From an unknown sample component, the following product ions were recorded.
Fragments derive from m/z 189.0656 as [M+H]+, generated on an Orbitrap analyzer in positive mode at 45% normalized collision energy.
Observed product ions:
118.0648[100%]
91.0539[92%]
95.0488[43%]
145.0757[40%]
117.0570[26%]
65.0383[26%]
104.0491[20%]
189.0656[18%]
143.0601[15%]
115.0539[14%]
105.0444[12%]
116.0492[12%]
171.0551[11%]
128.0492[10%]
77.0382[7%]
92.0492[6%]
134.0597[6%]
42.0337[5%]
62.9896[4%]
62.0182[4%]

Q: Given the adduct [M+H]+, what is the neutral mass? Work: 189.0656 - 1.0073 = 188.0583 Da.
Candidates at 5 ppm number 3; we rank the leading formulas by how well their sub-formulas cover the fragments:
C10H8N2O2 -1.4 ppm, 98%
C5H9ClN6 +3.2 ppm, 7%
C7H12ClF3 +1.9 ppm, 0%
The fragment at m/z 95.0488 argues against C5H9ClN6, since only C10H8N2O2 gives a fit, namely C6H7O+.
Best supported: C10H8N2O2, mass error -1.4 ppm, RDBE 8.
Can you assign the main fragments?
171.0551 C10H7N2O+, loss of water (H2O)
145.0757 C9H9N2+, loss of carbon dioxide (CO2)
143.0601 C9H7N2+, loss of formic acid (or H2O + CO) (CH2O2)
128.0492 C9H6N+, loss of CH3NO2
95.0488 C6H7O+, loss of C4H2N2O
77.0382 C6H5+, loss of C4H4N2O2; phenyl
Bond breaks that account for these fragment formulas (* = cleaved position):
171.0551 *C(=O)c1ccc(-n2cccn2)cc1
145.0757 *c1ccc(-n2cccn2)cc1
143.0601 *c1ccc(-n2cccn2)cc1
77.0382 *c1ccc(*)cc1
Identified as 4-(1H-Pyrazol-1-yl)benzoic acid (C10H8N2O2); SMILES: O=C(O)c1ccc(-n2cccn2)cc1
